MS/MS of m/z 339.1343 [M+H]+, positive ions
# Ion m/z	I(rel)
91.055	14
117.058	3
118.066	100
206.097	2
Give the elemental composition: C19H18N2O4. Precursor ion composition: C19H19N2O4+. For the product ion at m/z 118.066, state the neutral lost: C11H11NO4. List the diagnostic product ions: 91.055 = benzyl/tropylium. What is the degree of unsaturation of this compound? 12. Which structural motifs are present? carboxylic acid; amide; benzene ring. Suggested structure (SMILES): CC(=O)N1c2ccccc2CC1C(=O)NCc1cccc(C(=O)O)c1. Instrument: Bruker timsTOF Pro 2. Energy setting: 60 eV. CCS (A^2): 172.9.
